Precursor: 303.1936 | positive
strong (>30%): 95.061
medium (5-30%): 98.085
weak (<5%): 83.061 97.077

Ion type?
[M+H]+
What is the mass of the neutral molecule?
302.1855
Write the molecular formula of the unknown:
C15H22N6O
Peak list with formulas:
98.085 C5H10N2+; 97.077 C5H9N2+; 95.061 C5H7N2+; 83.061 C4H7N2+
How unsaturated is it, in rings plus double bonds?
8
Suggested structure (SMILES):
CN1CCN(Cc2ccnn2C)CC1c1nc(C2CC2)no1
Instrument:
Bruker timsTOF Pro 2
CE:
60 eV
CCS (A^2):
168.2
